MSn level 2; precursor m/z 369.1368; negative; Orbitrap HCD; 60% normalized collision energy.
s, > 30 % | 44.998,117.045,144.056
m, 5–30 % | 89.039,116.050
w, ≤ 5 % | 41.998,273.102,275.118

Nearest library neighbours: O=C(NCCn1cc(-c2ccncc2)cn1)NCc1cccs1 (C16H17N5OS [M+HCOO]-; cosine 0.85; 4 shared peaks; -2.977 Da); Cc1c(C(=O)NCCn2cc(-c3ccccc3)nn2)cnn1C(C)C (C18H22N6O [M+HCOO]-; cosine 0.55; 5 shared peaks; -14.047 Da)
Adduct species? [M+HCOO]-
If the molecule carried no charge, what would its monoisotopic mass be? 324.1386
Candidate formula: C18H17FN4O
Structure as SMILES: Cc1cccc(C(=O)NCCn2cc(-c3ccccc3)nn2)c1F
